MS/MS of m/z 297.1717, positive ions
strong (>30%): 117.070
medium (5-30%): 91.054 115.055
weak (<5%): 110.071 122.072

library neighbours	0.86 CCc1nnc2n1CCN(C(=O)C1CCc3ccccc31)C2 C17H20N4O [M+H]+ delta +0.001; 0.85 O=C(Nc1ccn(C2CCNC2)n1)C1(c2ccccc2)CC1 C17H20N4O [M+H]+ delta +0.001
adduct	[M+H]+
formula	C17H20N4O
smiles	CN(Cc1nnc2n1CCC2)C(=O)C1(c2ccccc2)CC1
instrument	Bruker timsTOF Pro 2
collision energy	40 eV
ccs	170.4
